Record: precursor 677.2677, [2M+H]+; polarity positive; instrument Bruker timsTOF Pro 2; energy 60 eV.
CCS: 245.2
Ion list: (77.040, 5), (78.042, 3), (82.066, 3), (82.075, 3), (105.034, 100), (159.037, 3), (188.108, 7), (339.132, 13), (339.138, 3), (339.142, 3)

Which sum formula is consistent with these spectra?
C16H22N2O4S
Which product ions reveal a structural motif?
105.034 = benzoyl
Candidate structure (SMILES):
CCS(=O)(=O)CC(=O)NC1CCN(C(=O)c2ccccc2)CC1
